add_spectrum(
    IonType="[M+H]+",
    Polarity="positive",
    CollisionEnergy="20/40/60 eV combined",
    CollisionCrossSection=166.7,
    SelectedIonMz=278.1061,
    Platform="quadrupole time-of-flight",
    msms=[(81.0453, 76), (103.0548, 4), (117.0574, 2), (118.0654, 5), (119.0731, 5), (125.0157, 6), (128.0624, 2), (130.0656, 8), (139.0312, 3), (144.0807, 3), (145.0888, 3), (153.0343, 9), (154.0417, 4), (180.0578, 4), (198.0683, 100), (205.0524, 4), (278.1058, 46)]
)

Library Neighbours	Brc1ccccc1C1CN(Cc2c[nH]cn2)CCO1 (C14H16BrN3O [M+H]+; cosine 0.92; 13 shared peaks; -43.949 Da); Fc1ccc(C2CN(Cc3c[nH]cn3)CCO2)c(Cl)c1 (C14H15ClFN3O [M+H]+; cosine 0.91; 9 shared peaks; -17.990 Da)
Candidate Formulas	C14H16ClN3O (+2.3 ppm), C9H16ClF4N3 (+7.0 ppm), C15H11N5O (+8.9 ppm), C7H12F5N5O (+9.5 ppm); 28 CHNOPSFCl formulas within 10 ppm
Formula	C14H16ClN3O
Groups	tertiary amine, benzene ring, morpholine, imidazole, aryl chloride
Smiles	Clc1ccc(C2CN(Cc3c[nH]cn3)CCO2)cc1
